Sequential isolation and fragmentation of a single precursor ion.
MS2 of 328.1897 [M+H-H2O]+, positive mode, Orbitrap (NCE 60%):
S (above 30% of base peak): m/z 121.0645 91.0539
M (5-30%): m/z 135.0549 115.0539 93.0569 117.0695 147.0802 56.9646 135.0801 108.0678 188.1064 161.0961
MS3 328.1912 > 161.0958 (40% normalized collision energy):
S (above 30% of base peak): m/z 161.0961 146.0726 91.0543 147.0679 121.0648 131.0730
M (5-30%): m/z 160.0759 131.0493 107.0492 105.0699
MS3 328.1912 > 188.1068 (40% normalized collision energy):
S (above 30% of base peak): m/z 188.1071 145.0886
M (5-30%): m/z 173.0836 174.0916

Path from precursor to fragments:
C20H26NO3+ -(C9H13NO2)-> C11H13O+
C20H26NO3+ -(C8H12O2)-> C12H14NO+
FORMULA	C20H27NO4
SMILES	COc1ccc(C(O)C(C)NC(C)C(O)c2ccc(OC)cc2)cc1
NAME	2-{[2-hydroxy-2-(4-methoxyphenyl)-1-methylethyl]amino}-1-(4-methoxyphenyl)-1-propanol
